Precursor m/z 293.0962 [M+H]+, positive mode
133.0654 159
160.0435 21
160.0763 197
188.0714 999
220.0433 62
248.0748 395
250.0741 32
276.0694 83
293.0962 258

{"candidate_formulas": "C6H18ClFN6O2S (+1.6 ppm), C14H16N2O3S (+2.6 ppm), C12H18FO5P (+4.6 ppm), C11H14F2N2O5 (+6.3 ppm), C15H17O4P (+8.5 ppm); 46 CHNOPSFCl formulas within 10 ppm", "formula": "C14H16N2O3S", "fragments": "248.0748 C13H14NO2S+; 188.0714 C11H10NO2+; 160.0763 C10H10NO+", "smiles": "NC(=O)C(C)SCc1coc(-c2ccc(OC)cc2)n1", "instrument": "Bruker timsTOF Pro 2", "collision_energy": "20 eV", "ccs": "164.9"}
